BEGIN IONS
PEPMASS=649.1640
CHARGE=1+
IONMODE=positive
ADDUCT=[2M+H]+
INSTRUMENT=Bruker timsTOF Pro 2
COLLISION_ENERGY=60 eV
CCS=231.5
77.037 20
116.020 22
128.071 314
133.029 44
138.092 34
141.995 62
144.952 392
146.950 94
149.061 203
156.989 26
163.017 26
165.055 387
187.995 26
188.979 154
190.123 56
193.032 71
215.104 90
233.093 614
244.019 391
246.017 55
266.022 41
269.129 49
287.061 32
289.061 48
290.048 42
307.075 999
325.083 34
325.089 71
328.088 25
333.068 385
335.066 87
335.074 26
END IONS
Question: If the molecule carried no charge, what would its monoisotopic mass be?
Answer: 324.0780
Question: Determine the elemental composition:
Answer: C14H16N2O5S
Question: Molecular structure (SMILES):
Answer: COc1ccc(CNC(=O)CN2CSCC2=O)cc1C(=O)O
